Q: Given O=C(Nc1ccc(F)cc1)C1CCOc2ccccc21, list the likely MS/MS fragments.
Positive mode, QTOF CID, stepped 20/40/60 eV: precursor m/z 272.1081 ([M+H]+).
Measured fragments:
(77.0389 : 13) "C6H5+"; (79.0545 : 11) "C6H7+"; (103.0551 : 9); (105.0707 : 51); (107.0500 : 2); (110.0408 : 4) "C6H5FN+"; (111.0483 : 3) "C6H6FN+"; (112.0562 : 4) "C6H7FN+"; (115.0550 : 2); (133.0657 : 100); (272.1084 : 7) "C16H15FNO2+"
